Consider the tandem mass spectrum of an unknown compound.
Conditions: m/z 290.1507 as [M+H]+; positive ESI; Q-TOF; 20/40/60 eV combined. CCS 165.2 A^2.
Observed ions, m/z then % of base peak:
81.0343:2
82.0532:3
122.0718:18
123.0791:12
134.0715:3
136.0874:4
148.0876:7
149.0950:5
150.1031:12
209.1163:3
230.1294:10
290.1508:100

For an [M+H]+ ion, the uncharged species has mass 290.1507 - 1.0073 = 289.1434 Da.
Considering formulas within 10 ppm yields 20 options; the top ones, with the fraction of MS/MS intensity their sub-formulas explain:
C8H19N9OS +0.3 ppm, 100%
C15H19N3O3 +2.7 ppm, 100%
C9H20N7O2P +6.3 ppm, 100%
C8H16FN9O2 +8.0 ppm, 100%
C10H17F2N7O -9.8 ppm, 100%
Candidate C15H19N3O3 preferred (+2.7 ppm, RDBE 8); candidates such as C8H19N9OS achieve the same coverage only with more heteroatom kinds.
Product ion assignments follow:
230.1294 C13H16N3O+, loss of C2H4O2
150.1031 C8H12N3+, loss of C7H8O3
148.0876 C8H10N3+, loss of C7H10O3
136.0874 C7H10N3+, loss of C8H10O3
122.0718 C6H8N3+, loss of C9H12O3
Substructures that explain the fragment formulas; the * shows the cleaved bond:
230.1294 *C1CCc2nnc(CCc3ccco3)n2CC1
150.1031 *Cc1nnc2n1CCC(*)CC2
148.0876 *Cc1nnc2n1CCC(*)CC2
136.0874 *c1nnc2n1CCC(*)CC2
The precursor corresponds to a C15H19N3O3 species with structure COC(=O)C1CCc2nnc(CCc3ccco3)n2CC1.
